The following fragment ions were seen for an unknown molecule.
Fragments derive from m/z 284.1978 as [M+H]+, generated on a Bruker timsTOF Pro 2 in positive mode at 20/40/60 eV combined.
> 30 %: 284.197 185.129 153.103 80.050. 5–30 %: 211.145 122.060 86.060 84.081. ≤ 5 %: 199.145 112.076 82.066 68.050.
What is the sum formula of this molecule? C14H25N3O3. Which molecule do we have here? 3-[(2S,4S)-4-methoxy-2-(pyrrolidine-1-carbonyl)pyrrolidin-1-yl]-N-methylpropanamide. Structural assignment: CNC(=O)CCN1CC(OC)CC1C(=O)N1CCCC1.
